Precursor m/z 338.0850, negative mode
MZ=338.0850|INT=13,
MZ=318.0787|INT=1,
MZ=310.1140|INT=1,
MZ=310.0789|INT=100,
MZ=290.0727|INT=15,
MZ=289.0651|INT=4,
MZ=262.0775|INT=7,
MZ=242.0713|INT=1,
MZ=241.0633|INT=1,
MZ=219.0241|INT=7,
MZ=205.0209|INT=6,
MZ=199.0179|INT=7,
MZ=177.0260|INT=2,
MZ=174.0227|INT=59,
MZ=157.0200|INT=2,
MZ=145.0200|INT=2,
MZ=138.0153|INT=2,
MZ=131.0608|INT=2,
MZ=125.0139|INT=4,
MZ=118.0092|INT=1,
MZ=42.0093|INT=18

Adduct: [M-H]-
Formula: C17H11F2N5O
Smiles: Cc1ccc(-n2nnnc2-c2cnoc2-c2ccc(F)cc2F)cc1
Name: 5-[5-(2,4-difluorophenyl)-4-isoxazolyl]-1-(4-methylphenyl)-1H-tetraazole
Instrument: Orbitrap ID-X
Collision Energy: NCE 20/30/60 merged
